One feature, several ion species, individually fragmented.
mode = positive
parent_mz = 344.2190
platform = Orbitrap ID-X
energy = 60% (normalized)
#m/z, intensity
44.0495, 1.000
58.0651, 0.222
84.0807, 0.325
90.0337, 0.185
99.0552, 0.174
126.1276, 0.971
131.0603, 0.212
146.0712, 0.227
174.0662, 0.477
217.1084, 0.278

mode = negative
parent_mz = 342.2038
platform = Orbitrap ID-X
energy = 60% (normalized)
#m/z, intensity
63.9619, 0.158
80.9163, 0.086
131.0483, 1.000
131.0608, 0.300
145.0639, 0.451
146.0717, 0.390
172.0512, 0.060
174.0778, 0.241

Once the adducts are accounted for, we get 343.2117 from 344.2190 as [M+H]+, 343.2111 from 342.2038 as [M-H]-.
Question: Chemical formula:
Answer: C17H25N7O
Question: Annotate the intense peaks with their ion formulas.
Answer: from the [M-H]- precursor, 174.0778 C8H8N5-, 146.0717 C8H8N3-, 145.0639 C8H7N3-, 131.0608 C8H7N2-
Question: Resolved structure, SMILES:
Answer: c1ccc(-n2nnnc2C)cc1NC(=O)NCCN1CCC(C)CC1
